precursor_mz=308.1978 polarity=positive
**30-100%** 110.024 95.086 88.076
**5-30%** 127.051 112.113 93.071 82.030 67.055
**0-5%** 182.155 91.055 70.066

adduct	[M+H]+
formula	C16H25N3O3
fragments	127.051 C5H7N2O2+; 112.113 C7H14N+; 110.024 C5H4NO2+; 95.086 C7H11+; 93.071 C7H9+; 88.076 C4H10NO+; 82.030 C4H4NO+; 67.055 C5H7+
smiles	CC(NC(=O)Cc1ccon1)C1(N2CCOCC2)CCCC1
instrument	Bruker timsTOF Pro 2
collision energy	40 eV
ccs	167.9
